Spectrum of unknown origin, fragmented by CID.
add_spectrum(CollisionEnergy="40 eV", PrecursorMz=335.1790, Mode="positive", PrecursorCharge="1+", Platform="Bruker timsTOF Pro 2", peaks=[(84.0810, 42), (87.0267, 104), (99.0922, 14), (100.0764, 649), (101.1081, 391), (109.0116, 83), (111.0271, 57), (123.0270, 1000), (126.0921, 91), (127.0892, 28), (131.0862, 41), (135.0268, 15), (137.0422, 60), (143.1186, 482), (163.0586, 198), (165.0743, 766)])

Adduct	[M+H]+
Neutral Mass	334.1715
Fragments	165.0743 C10H13S+; 143.1186 C7H15N2O+; 123.0270 C7H7S+; 101.1081 C5H13N2+; 100.0764 C5H10NO+
Formula	C18H26N2O2S
Smiles	CC(=O)N1CCCN(C(=O)C(Sc2ccccc2)C(C)C)CC1
Name	1-(4-acetyl-1,4-diazepan-1-yl)-3-methyl-2-(phenylsulfanyl)butan-1-one
